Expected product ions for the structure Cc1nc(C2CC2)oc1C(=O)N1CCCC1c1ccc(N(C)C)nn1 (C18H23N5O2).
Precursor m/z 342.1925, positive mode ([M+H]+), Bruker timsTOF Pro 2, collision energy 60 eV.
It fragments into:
**dominant** 161.095 / 132.069 / 118.053 / 176.119 / 133.076 / 131.061 / 160.087 / 106.065 / 132.081 / 91.055 / 118.066
**intermediate** 119.061 / 94.065 / 92.058 / 77.039 / 134.084
